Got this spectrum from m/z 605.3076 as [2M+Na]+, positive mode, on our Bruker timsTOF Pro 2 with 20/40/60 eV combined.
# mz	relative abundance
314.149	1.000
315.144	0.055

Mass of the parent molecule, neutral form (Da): 291.1583. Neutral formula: C15H21N3O3. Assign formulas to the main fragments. 314.149 C15H21N3NaO3+.
